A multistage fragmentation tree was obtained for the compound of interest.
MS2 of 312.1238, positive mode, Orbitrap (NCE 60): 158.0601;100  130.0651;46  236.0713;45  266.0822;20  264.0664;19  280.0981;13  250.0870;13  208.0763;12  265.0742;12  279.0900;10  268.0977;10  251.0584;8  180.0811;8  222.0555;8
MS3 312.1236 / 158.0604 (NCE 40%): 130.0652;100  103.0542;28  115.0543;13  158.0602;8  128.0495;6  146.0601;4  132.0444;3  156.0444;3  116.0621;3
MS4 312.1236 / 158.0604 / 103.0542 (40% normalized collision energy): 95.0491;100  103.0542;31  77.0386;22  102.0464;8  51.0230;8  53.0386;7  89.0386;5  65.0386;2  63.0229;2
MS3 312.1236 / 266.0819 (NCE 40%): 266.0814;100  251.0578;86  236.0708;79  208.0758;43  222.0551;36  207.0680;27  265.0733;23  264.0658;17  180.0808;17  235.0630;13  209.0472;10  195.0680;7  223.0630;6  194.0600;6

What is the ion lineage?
C18H18NO4+, minus C8H10O3 gives C10H8NO+, minus C2HNO gives C8H7+
C18H18NO4+, minus C2H6O gives C16H12NO3+
Identify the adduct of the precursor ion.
[M+H]+
Write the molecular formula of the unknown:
C18H17NO4
What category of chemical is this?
Indolines
Putative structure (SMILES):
COc1cc(OC)c(C=C2C(=O)Nc3ccccc32)c(OC)c1
